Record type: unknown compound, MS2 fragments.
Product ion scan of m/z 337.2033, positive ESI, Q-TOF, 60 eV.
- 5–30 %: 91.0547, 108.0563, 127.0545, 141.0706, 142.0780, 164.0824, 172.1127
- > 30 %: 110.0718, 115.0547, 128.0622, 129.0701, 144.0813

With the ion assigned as [M+H]+, the free molecule has mass 337.2033 - 1.0073 = 336.1960.
For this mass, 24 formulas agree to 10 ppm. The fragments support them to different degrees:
C17H25FN4O2 -0.4 ppm, 100%
C20H24N4O +3.0 ppm, 100%
C17H28N4OS -7.0 ppm, 100%
C13H21FN10 +7.6 ppm, 96%
Tied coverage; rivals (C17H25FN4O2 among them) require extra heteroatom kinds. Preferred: C20H24N4O, +3.0 ppm, RDBE 11.
My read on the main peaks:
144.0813 C10H10N+, loss of C10H15N3O
129.0701 C10H9+, loss of C10H16N4O
128.0622 C10H8+, loss of C10H17N4O
127.0545 C10H7+, loss of C10H18N4O
115.0547 C9H7+, loss of C11H18N4O
110.0718 C5H8N3+, loss of C15H17NO
91.0547 C7H7+, loss of C13H18N4O; benzyl/tropylium
Spectrum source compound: C1CN(c2cnn(C)c2)C(=O)C1N1Cc2ccccc2C2(CCC2)C1, C20H24N4O.
